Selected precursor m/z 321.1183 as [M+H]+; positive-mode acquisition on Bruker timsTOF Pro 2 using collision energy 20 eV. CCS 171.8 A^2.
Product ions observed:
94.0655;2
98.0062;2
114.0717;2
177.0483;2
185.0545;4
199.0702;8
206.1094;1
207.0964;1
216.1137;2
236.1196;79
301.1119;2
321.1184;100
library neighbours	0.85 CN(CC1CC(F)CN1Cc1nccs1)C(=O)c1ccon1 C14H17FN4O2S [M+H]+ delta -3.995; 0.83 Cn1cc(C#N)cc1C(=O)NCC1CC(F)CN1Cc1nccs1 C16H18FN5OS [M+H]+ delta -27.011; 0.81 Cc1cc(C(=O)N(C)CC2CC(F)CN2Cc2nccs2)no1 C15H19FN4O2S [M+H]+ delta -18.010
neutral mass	320.1107
formula	C15H17FN4OS
precursor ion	C15H18FN4OS+
smiles	O=C(NCC1CC(F)CN1Cc1nccs1)c1ccncc1
